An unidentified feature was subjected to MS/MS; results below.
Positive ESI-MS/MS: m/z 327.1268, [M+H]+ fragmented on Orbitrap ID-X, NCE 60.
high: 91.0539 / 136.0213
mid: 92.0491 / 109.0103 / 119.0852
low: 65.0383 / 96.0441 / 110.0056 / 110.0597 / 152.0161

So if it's [M+H]+, the molecule itself is 327.1268 - 1.0073 = 326.1195 Da.
Elemental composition C17H18N4OS (-1.9 ppm, RDBE 11), picked from 26 formulas within 5 ppm.
Identify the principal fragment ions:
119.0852 C9H11+, loss of C8H8N4OS
91.0539 C7H7+, loss of C10H12N4OS; benzyl/tropylium
Q: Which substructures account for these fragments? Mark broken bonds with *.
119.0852 *C(CC)c1ccccc1
91.0539 *C(*)c1ccccc1
The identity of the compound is CCC(C(=O)NCc1cn(-c2cccs2)nn1)c1ccccc1, formula C17H18N4OS.
